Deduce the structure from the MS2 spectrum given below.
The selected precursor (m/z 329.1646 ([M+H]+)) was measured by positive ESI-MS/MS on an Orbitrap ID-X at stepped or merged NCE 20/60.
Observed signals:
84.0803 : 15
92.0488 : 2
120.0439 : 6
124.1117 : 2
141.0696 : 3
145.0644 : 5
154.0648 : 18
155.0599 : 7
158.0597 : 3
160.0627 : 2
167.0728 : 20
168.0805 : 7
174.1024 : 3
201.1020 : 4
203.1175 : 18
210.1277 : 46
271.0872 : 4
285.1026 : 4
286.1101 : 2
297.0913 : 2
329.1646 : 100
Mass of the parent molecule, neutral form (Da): 328.1576
Which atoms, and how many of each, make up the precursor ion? C22H21N2O+
Major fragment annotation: 271.0872 C18H11N2O+, 203.1175 C12H15N2O+, 155.0599 C10H7N2+
How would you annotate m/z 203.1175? C12H15N2O+
Lost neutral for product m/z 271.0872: C4H10
Chemical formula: C22H20N2O
What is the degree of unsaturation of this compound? 14
Groups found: benzene ring; pyrimidine
Can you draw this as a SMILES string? CCCCc1nc2ccccc2c(=O)n1-c1ccc2ccccc2c1
